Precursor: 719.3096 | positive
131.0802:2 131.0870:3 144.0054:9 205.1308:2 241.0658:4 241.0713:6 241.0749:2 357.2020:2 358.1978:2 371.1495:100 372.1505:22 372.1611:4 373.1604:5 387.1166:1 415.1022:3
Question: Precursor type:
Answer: [2M+Na]+
Question: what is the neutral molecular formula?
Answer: C20H20N4O2
Question: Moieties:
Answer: amide; benzene ring; pyridine; pyrazole
Question: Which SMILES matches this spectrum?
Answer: Cc1cnn(C2CCCc3ccccc32)c1NC(=O)c1cccnc1O
Question: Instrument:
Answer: Bruker timsTOF Pro 2
Question: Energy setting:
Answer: 20/40/60 eV combined
Question: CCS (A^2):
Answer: 269.3
